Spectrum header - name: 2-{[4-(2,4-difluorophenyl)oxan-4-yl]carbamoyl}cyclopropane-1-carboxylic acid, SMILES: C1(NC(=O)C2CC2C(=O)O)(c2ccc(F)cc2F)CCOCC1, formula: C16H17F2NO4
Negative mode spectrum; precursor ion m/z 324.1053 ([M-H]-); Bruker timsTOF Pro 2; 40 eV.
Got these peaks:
93.0153 <12>; 110.0254 <22>; 113.0207 <13> [C6H3F2-]; 162.0724 <77> [C10H9FN-]; 163.0568 <100> [C10H8FO-]; 174.0719 <11> [C11H9FN-]; 192.0831 <59> [C11H11FNO-]; 260.1109 <11>
